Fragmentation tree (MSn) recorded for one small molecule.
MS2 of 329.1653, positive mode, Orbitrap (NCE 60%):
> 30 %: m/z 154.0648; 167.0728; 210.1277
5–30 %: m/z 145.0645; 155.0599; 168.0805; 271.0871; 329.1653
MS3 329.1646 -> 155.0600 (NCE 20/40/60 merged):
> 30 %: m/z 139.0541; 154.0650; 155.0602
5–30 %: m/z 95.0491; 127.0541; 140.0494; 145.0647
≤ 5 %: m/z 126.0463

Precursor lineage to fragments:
C22H21N2O+ -(C12H14O)-> C10H7N2+
Determine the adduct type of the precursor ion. [M+H]+. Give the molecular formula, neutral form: C22H20N2O. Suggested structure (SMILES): CCCCc1nc2ccccc2c(=O)n1-c1ccc2ccccc2c1.
